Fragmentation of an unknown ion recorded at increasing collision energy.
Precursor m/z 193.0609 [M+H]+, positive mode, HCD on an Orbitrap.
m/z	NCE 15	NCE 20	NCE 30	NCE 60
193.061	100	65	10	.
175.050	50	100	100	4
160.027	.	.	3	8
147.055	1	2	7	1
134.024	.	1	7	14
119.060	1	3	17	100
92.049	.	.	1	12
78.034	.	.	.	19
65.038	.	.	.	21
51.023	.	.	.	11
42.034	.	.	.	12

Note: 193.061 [C9H9N2O3+] is the top peak at low CE, replaced by 119.060 [C7H7N2+] once the energy is high.
1. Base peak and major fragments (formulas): 175.050 C9H7N2O2+, 119.060 C7H7N2+, 51.023 C4H3+
2. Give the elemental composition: C9H8N2O3
3. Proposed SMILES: Cn1cc(-c2ccoc2C(=O)O)cn1
